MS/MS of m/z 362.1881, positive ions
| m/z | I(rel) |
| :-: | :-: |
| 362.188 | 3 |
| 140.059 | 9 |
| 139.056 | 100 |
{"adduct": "[M+H]+", "formula": "C19H24FN3O3", "smiles": "CCc1noc(C)c1C(=O)N1CCN(Cc2ccc(OC)c(F)c2)CC1", "instrument": "Bruker timsTOF Pro 2", "collision_energy": "20 eV", "ccs": "193.5"}
